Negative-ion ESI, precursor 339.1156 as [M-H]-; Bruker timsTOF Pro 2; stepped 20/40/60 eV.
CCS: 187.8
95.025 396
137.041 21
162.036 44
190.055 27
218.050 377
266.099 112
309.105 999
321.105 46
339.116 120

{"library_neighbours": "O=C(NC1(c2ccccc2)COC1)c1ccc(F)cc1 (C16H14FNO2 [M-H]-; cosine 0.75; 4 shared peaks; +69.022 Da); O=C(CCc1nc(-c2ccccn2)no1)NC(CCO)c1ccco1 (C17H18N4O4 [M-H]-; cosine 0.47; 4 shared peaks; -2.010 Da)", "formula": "C19H17FN2O3", "smiles": "O=C(Cc1coc(-c2ccc(F)cc2)n1)NC(CO)c1ccccc1"}
